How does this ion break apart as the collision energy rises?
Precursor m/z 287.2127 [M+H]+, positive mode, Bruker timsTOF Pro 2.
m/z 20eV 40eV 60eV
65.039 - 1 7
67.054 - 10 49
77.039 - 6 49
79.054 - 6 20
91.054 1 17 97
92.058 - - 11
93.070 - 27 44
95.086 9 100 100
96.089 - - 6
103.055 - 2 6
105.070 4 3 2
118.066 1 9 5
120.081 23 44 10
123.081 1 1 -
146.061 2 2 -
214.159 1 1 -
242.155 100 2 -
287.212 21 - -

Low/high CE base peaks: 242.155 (C16H20NO+) / 95.086 (C7H11+).
Note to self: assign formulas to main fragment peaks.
242.155 C16H20NO+, 120.081 C8H10N+, 95.086 C7H11+, 93.070 C7H9+, 91.054 C7H7+, 79.054 C6H7+, 77.039 C6H5+, 67.054 C5H7+
Empirical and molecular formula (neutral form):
C18H26N2O
Structure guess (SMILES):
CN(C)Cc1ccc(CNC(=O)C2CCC3CC3C2)cc1
